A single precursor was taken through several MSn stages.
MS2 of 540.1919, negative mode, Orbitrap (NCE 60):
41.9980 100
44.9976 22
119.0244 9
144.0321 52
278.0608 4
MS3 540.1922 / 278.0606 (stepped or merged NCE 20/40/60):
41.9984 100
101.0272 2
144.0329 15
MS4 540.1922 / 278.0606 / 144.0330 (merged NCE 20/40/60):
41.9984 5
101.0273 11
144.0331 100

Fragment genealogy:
C26H30N5O6S-, minus C14H18N2O3 gives C12H12N3O3S-, minus C4H8NO2S gives C8H4N2O-
Q: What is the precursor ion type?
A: [M+HCOO]-
Q: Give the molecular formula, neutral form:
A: C25H29N5O4S
Q: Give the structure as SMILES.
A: O=C(NCCCN1CCCc2ccccc21)c1nnc(-c2ccc(S(=O)(=O)N3CCCC3)cc2)o1
